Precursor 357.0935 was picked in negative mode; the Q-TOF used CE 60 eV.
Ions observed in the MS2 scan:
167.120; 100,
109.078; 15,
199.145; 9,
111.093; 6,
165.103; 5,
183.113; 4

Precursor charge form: [M-H]-
Possible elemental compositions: C12H20F2N2O6S (-0.7 ppm), C10H18Cl2F2N8 (+2.3 ppm), C20H16F2O4 (-2.5 ppm), C16H20FO6P (+7.3 ppm), C11H20F6N2S2 (+10.0 ppm); 114 CHNOPSFCl formulas within 10 ppm
Molecular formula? C12H20F2N2O6S
Contained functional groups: carboxylic acid, amide, methoxy, sulfonamide, piperidine
Resolved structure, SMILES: C1CN(S(=O)(=O)C(F)F)CCC1CNC(=O)C(C)(OC)C(=O)O
Compound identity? 2-{[(1-difluoromethanesulfonylpiperidin-4-yl)methyl]carbamoyl}-2-methoxy-2-methylacetic acid
